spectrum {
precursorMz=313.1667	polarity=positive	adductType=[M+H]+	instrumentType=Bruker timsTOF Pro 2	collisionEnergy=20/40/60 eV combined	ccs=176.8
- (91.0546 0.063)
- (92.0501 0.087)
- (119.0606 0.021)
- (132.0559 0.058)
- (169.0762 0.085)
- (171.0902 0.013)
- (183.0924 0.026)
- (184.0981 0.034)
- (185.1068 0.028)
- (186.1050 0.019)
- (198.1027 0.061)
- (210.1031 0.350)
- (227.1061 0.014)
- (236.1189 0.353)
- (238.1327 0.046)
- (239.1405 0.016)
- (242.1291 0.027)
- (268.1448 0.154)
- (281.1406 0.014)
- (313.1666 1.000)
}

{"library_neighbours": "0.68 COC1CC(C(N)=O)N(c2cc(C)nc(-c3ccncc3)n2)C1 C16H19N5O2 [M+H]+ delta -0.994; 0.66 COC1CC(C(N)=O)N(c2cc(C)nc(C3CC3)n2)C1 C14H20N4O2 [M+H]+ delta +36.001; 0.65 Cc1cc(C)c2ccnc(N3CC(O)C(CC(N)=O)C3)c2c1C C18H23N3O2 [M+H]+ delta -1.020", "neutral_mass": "312.1586", "candidate_formulas": "C17H20N4O2 (+2.6 ppm), C9H24N6O4S (+4.6 ppm), C16H24O6 (+6.8 ppm), C11H25ClN4O4 (+9.6 ppm); 31 CHNOPSFCl formulas within 10 ppm", "formula": "C17H20N4O2", "groups": "amide, methoxy, benzene ring, pyrrolidine, pyrimidine", "smiles": "COC1CC(C(N)=O)N(c2ccnc(Cc3ccccc3)n2)C1"}
